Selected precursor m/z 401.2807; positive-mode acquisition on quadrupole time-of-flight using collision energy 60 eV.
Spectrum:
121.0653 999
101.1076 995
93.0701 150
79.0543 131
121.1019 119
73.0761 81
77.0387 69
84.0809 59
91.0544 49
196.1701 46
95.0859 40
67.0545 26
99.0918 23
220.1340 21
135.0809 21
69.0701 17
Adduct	[M+H]+
Candidate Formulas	C24H36N2O3 (+2.1 ppm), C23H41ClO3 (-2.5 ppm), C21H37F5O (-7.6 ppm); 32 CHNOPSFCl formulas within 10 ppm
Formula	C24H36N2O3
Diagnostic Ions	121.0653 = methoxybenzyl; 91.0544 = benzyl/tropylium; 77.0387 = phenyl
Smiles	c1cc(CCC(=O)N2CCCN(C(=O)CCC3CCCCC3)CC2)ccc1OC
